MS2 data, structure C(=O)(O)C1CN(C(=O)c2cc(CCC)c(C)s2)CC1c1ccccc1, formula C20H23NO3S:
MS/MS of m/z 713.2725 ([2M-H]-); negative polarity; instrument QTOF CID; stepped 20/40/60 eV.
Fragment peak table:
(117.0694 4)
(117.0730 14)
(139.0581 6)
(182.0635 3)
(312.1435 4)
(356.1332 100)
Collision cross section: 265.2
